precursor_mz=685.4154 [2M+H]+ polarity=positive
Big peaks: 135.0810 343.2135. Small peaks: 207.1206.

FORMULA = C19H26N4O2
FRAGMENTS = 343.2135 C19H27N4O2+, 135.0810 C9H11O+
SMILES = c1cccc(CN(C)C(=O)C2CNCC2c2cnn(C)c2)c1OCC
INSTRUMENT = Bruker timsTOF Pro 2
COLLISION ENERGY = 40 eV
CCS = 281.5
